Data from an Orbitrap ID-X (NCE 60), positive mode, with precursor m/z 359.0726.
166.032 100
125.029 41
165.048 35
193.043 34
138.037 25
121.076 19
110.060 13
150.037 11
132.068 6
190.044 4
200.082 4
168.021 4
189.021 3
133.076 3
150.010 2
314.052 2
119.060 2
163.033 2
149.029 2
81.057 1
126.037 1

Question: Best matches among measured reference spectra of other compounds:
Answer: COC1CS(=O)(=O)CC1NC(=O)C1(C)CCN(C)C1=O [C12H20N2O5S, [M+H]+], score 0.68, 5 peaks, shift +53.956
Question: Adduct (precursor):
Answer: [M+H]+
Question: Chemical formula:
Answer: C17H15ClN4OS
Question: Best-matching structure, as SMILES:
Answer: Cc1ccnc(Nc2ncc(C(=O)Nc3c(C)cccc3Cl)s2)c1
